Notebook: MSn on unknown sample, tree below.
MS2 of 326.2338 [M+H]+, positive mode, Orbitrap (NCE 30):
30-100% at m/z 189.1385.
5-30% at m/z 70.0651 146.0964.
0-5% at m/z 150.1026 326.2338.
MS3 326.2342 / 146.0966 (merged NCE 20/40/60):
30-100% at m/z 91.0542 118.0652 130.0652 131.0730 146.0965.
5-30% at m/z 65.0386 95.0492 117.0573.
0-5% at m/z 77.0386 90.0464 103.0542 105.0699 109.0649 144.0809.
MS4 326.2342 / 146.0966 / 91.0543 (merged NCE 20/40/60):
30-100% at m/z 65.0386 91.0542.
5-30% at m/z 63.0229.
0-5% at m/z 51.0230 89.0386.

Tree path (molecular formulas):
C19H28N5+, minus C9H16N4 gives C10H12N+, minus C3H5N gives C7H7+
{"formula": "C19H27N5", "class": "Piperazines", "smiles": "Cc1ccccc1N1CCN(CCc2nnc3n2CCCC3)CC1", "name": "Dapiprazole"}
